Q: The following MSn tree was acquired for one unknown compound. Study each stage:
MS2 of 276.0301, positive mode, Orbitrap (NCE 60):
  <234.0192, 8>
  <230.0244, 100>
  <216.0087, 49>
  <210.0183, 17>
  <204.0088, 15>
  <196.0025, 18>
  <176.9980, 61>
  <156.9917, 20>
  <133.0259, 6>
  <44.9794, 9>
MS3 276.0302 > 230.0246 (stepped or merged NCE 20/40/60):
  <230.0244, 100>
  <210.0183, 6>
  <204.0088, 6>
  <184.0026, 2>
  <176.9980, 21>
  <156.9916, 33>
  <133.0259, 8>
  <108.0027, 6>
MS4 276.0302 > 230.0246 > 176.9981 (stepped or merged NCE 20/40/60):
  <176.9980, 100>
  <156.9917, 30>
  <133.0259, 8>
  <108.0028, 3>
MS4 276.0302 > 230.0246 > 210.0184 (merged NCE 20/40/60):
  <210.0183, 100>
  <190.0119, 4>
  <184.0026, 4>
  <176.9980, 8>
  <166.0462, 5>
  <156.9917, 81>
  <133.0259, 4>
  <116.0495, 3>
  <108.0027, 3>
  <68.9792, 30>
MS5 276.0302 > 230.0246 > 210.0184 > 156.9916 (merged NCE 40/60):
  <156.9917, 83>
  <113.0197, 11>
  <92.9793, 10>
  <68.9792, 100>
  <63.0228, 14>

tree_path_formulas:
C11H9F3NO2S+ -(CH2O2)-> C10H7F3NS+ -(C3H3N)-> C7H4F3S+
C11H9F3NO2S+ -(CH2O2)-> C10H7F3NS+ -(FH)-> C10H6F2NS+ -(C3H3N)-> C7H3F2S+
What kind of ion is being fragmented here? [M+H]+. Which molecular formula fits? C11H8F3NO2S. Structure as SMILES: O=C(O)CCc1nc2cc(C(F)(F)F)ccc2s1.
